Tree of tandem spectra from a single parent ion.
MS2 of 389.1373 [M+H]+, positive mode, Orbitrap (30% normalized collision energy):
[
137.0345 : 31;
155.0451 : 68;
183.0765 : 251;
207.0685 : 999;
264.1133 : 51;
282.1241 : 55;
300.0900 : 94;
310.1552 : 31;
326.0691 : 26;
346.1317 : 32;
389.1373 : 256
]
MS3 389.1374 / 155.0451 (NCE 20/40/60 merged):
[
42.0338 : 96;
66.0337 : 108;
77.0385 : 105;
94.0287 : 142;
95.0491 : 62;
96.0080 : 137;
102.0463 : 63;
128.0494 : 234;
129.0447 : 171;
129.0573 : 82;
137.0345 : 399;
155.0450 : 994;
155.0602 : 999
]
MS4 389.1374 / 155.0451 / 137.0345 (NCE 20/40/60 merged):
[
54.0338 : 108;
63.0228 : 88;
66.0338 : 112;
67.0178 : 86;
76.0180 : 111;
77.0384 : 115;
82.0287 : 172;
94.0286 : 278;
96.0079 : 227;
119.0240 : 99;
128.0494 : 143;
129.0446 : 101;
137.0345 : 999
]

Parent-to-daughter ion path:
C19H22ClN4O3+, minus C13H15ClN2 gives C6H7N2O3+, minus H2O gives C6H5N2O2+
{"formula": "C19H21ClN4O3", "smiles": "CCOC(=O)C1=C(C)NC(=O)NC1c1c(C)nn(-c2ccc(C)cc2)c1Cl"}
